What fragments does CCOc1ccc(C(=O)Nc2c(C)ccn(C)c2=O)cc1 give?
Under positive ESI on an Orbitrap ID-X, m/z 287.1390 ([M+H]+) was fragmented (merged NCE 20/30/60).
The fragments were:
149.0592: 100.0, 121.0280: 81.2, 111.0437: 12.9, 121.0387: 11.6, 269.1286: 8.5
65.0383: 8.0
